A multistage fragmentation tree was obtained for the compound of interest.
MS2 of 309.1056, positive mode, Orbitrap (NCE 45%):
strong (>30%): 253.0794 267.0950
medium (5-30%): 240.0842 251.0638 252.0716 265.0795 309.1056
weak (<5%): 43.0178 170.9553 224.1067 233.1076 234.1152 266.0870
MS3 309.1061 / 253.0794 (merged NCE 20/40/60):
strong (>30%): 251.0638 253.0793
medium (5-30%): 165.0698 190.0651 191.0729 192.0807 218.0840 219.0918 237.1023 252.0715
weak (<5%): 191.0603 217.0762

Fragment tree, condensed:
C18H17N2OS+, minus C3H4O gives C15H13N2S+
{"adduct": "[M+H]+", "formula": "C18H16N2OS", "smiles": "CC(=O)CSc1nc2c(c(-c3ccccc3)c1C#N)CCC2"}
